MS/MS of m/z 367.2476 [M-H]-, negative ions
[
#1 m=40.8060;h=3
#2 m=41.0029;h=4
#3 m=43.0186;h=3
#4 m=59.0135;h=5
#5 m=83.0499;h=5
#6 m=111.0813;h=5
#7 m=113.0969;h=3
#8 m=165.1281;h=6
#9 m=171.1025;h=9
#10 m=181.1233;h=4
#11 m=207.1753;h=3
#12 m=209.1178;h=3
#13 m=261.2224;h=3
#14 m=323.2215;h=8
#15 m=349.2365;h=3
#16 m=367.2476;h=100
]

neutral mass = 368.2563
formula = C21H36O5
fragments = 323.2215 C19H31O4-; 171.1025 C9H15O3-; 165.1281 C11H17O-
class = Lipids and lipid-like molecules > Fatty Acyls > Eicosanoids
smiles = CCCCCC(C)(O)C=CC1C(O)CC(O)C1CC=CCCCC(=O)O
name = Carboprost
instrument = Orbitrap ID-X
collision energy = stepped or merged NCE 20/45/60
